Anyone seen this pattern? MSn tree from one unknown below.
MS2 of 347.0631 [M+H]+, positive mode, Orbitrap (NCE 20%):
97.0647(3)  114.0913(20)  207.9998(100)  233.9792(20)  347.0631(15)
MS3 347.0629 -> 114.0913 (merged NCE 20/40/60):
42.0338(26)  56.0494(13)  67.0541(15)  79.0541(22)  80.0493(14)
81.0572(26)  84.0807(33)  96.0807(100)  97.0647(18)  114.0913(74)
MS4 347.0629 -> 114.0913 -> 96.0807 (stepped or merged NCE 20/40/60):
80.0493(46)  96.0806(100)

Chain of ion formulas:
C15H15N4O2S2+ -(C9H3N3OS2)-> C6H12NO+ -(H2O)-> C6H10N+
FORMULA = C15H14N4O2S2
SMILES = C=CC1OCCC1NC(=O)Nc1nc2ccc3scnc3c2s1
